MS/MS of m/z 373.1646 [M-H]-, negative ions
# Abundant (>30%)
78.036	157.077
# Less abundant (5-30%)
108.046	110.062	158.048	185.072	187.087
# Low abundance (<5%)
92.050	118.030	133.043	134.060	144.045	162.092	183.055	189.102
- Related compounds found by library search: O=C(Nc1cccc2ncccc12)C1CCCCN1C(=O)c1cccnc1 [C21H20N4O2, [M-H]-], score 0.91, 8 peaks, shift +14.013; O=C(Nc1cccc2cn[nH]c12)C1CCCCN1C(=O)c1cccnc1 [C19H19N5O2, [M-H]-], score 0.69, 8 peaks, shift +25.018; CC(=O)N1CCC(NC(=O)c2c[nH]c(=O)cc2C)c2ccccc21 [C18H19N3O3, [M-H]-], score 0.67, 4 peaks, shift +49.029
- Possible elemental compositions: C17H28ClFN4S (+3.1 ppm), C14H31O9P (+3.5 ppm), C22H22N4O2 (-6.4 ppm); 85 CHNOPSFCl formulas within 10 ppm
- From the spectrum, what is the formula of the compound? C22H22N4O2
- Ion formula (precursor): C22H21N4O2-
- Give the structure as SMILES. Cc1ccc(NC(=O)C2CCCCN2C(=O)c2cccnc2)c2cccnc12
- MS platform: Bruker timsTOF Pro 2
- CE: 60 eV
- Collision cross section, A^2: 194.4
